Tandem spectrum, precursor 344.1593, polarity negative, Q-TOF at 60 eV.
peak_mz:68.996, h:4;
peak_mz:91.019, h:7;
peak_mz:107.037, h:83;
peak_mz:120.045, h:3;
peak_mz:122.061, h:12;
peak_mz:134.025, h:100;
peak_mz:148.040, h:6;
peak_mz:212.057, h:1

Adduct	[M-H]-
Candidate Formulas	C16H22F3N3O2 (+0.5 ppm), C14H19N9O2 (+1.2 ppm), C21H25ClFN (+1.8 ppm), C22H20FN3 (+7.1 ppm); 45 CHNOPSFCl formulas within 10 ppm
Formula	C16H22F3N3O2
Rdbe	6
Smiles	N(C(=O)CN1CCCN(CC(F)(F)F)CC1)c1cccc(OC)c1
Name	N-(3-methoxyphenyl)-2-[4-(2,2,2-trifluoroethyl)-1,4-diazepan-1-yl]acetamide
